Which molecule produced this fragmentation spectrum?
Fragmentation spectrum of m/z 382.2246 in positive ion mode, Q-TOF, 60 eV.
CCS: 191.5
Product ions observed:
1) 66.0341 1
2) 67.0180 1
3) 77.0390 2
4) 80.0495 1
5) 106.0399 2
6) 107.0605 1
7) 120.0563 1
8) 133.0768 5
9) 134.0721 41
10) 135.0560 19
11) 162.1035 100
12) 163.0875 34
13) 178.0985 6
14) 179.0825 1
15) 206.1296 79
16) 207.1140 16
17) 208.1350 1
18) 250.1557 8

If [M+H]+ is correct, the neutral compound is 382.2246 - 1.0073 = 381.2173 Da.
Mass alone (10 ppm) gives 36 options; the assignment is C21H27N5O2, error +2.2 ppm, RDBE 11.
Annotated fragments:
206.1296 C11H16N3O+, loss of C10H12N2O
163.0875 C9H11N2O+, loss of C12H17N3O
162.1035 C9H12N3+, loss of C12H16N2O2
135.0560 C7H7N2O+, loss of C14H21N3O
134.0721 C7H8N3+, loss of C14H20N2O2
Bond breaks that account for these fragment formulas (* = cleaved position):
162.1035 *NCCn1c(*)nc2ccccc21
Verdict: C(=O)(NCCn1c(C)nc2ccccc21)c1nn(CC)c2c1CC(C)OC2C (formula C21H27N5O2).
